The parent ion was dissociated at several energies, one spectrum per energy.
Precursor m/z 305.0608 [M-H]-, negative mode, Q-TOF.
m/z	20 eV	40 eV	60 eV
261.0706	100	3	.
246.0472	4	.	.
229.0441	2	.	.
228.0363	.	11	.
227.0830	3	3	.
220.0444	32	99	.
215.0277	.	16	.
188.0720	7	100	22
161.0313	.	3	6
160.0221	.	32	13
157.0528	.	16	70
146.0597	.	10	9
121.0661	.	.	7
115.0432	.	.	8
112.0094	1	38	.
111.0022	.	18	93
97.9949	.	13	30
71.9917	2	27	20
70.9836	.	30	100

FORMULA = C14H14N2O4S
SMILES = COCc1cccc(C(=O)NCc2nc(C(=O)O)cs2)c1
